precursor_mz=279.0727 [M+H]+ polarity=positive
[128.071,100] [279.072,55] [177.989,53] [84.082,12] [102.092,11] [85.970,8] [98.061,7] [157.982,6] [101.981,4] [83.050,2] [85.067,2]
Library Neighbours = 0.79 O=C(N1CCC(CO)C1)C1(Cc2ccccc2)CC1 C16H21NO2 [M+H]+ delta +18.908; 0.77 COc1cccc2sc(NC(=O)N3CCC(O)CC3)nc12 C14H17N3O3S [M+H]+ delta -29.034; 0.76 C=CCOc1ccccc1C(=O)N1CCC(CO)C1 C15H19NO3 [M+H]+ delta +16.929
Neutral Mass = 278.0649
Candidate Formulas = C9H12F2N4O2S (+1.9 ppm), C6H10F4N4O4 (+5.8 ppm), C11H19ClN2S2 (-8.6 ppm), C16H16Cl2 (+9.1 ppm); 40 CHNOPSFCl formulas within 10 ppm
Formula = C9H12F2N4O2S
Smiles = CCC1(O)CN(C(=O)Nc2nnc(C(F)F)s2)C1
Instrument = Bruker timsTOF Pro 2
Collision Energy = stepped 20/40/60 eV
Ccs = 161.3
